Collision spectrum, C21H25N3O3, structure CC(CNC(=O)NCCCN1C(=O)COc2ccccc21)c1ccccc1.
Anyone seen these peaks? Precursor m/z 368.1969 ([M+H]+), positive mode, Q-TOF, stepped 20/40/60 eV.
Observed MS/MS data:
233.0925 28 C12H13N2O3+
207.1135 48 C11H15N2O2+
190.0870 100 C11H12NO2+
162.0558 43 C9H8NO2+
136.1126 29 C9H14N+
134.0606 89 C8H8NO+
119.0860 20 C9H11+
91.0544 44 C7H7+
